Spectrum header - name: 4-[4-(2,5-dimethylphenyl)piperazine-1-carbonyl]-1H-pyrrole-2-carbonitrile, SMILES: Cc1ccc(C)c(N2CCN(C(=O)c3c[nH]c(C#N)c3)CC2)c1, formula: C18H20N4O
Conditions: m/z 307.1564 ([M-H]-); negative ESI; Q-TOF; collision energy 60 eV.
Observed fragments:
90.0228	100.0 (C5H2N2-)
91.0303	21.2 (C5H3N2-)
104.0381	8.1 (C6H4N2-)
116.0252	4.5 (C6H2N3-)
117.0448	2.2 (C7H5N2-)
118.0171	9.2 (C6H2N2O-)
146.0361	4.8 (C7H4N3O-)
158.0362	4.2 (C8H4N3O-)
160.0515	2.3 (C8H6N3O-)
172.0512	2.3 (C9H6N3O-)
